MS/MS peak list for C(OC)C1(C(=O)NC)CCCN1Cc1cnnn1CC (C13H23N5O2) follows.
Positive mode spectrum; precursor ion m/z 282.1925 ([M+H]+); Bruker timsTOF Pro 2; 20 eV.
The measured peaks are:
LOW [≤ 5 %]: 82.066 [C5H8N+], 150.092, 197.130
MID [5–30 %]: 110.072 [C5H8N3+], 140.108 [C8H14NO+], 151.124, 153.103 [C8H13N2O+], 163.124, 167.119 [C9H15N2O+], 191.119, 195.150, 223.154, 254.187
HIGH [> 30 %]: 114.092 [C6H12NO+], 185.129 [C9H17N2O2+], 282.193 [C13H24N5O2+]
